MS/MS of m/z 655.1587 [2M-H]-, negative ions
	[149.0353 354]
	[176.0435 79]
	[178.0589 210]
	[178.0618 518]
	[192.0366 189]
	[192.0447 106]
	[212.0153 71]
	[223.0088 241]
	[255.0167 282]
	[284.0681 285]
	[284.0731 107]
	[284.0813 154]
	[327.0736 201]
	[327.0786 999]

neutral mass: 328.0841
formula: C12H16N4O5S
groups: alcohol; sulfonamide; pyridine; pyrimidine
smiles: CCC(CO)NS(=O)(=O)c1cnc2c(c1)c(=O)[nH]c(=O)n2C
name: N-[(2R)-1-hydroxybutan-2-yl]-1-methyl-2,4-dioxo-1H,2H,3H,4H-pyrido[2,3-d]pyrimidine-6-sulfonamide
instrument: Bruker timsTOF Pro 2
collision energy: 60 eV
ccs: 229.5
